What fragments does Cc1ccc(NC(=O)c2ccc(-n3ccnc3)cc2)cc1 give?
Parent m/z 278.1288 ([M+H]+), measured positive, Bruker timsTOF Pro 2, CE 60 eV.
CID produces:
76.031 10
77.039 10
79.055 6
89.039 25
90.047 27
91.055 18
104.049 5
106.066 14
116.050 38
117.058 49
143.061 59
144.069 100
Collision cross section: 178.5
